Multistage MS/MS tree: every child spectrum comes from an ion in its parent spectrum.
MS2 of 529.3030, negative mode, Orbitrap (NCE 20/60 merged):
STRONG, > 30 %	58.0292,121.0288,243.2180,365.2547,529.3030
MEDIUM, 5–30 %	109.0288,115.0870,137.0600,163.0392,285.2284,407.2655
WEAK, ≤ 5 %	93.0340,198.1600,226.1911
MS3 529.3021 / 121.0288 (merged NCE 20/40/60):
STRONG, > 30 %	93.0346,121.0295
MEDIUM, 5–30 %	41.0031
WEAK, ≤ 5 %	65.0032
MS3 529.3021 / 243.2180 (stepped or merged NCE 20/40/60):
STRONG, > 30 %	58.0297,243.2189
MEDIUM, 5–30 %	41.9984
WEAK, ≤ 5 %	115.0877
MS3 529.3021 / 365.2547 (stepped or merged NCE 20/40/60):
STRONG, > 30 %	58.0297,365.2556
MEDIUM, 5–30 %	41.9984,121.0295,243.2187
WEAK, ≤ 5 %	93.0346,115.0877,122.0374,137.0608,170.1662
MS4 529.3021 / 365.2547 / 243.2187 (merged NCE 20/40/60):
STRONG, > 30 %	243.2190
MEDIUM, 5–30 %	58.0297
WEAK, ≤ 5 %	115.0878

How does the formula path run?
C28H41N4O6-, minus C21H36N4O4 gives C7H5O2-
C28H41N4O6-, minus C16H14O5 gives C12H27N4O-
C28H41N4O6-, minus C9H8O3 gives C19H33N4O3-, minus C7H6O2 gives C12H27N4O-
PRECURSOR_TYPE:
[M-H]-
Molecular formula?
C28H42N4O6
Which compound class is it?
Phenols
Can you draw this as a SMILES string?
O=C(CCc1ccc(O)c(O)c1)NCCCNCCCCNCCCNC(=O)CCc1ccc(O)c(O)c1
Assigned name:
Kukoamine A
